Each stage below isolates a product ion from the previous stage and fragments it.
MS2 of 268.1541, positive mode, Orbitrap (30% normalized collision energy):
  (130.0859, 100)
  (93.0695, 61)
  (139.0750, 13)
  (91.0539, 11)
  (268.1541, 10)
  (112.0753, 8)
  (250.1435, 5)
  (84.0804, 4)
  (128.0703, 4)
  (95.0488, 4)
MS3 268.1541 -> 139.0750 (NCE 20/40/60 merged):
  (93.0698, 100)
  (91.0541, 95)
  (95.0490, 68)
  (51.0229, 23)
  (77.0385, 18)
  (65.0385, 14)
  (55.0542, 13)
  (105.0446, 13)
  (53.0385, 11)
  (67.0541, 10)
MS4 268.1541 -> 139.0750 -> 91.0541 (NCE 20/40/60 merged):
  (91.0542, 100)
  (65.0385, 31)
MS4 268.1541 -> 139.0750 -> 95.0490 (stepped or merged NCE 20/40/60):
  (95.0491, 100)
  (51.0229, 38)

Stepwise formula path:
C14H22NO4+ -(C6H11NO2)-> C8H11O2+ -(CH4O2)-> C7H7+
C14H22NO4+ -(C6H11NO2)-> C8H11O2+ -(C2H4O)-> C6H7O+
- Which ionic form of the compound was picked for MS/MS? [M+H]+
- What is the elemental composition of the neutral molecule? C14H21NO4
- Structural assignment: O=C(O)C1CCCN(C(=O)C2CC23CCOCC3)C1
